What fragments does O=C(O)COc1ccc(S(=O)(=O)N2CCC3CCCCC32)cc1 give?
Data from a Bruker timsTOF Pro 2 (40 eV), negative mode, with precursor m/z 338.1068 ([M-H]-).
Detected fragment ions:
mass/charge	280.1005	155.9879	108.0214	92.0257
rel. int.	1.00	0.52	0.27	0.09
ann	C14H18NO3S-	C6H4O3S-	-	C6H4O-
Ion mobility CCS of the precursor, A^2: 185.0
